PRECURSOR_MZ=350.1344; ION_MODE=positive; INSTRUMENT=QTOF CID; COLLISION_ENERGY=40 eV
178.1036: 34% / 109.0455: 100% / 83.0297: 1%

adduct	[M+H]+
candidate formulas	C17H20FN3O2S (+3.1 ppm), C11H23Cl2F2N5O (+6.7 ppm), C15H28NO2PS2 (-8.0 ppm); 75 CHNOPSFCl formulas within 10 ppm
formula	C17H20FN3O2S
fragments	178.1036 C11H13FN+; 109.0455 C7H6F+
diagnostic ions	109.0455 = fluorobenzyl
smiles	COCc1csc(NC(=O)C2CCCN2Cc2ccc(F)cc2)n1
